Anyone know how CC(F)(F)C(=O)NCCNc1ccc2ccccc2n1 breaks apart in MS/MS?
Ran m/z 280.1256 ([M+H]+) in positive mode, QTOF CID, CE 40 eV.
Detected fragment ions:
	128.0499 70 <C9H6N+>
	136.0574 74 <C5H8F2NO+>
	145.0765 100 <C9H9N2+>
	157.0764 18 <C10H9N2+>
	171.0922 96 <C11H11N2+>
	242.1093 14 <C14H13FN3+>
	262.1155 13 <C14H14F2N3+>
